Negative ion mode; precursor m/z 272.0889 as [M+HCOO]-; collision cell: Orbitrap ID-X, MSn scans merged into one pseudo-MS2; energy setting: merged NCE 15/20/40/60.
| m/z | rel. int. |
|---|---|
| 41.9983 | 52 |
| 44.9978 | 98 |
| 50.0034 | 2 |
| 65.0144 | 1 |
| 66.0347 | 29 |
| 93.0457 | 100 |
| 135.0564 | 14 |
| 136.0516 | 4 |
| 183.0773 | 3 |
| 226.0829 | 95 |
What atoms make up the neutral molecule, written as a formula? C9H13N3O4
What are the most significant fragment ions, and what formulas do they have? 226.0829 C9H12N3O4-; 136.0516 C6H6N3O-; 135.0564 C7H7N2O-; 93.0457 C5H5N2-; 41.9983 CNO-
Which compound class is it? Pyrimidine nucleosides / Pyrimidine 2-deoxyribonucleosides
Functional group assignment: alcohol, pyrimidine
Elucidated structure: Nc1ccn(C2CC(O)C(CO)O2)c(=O)n1
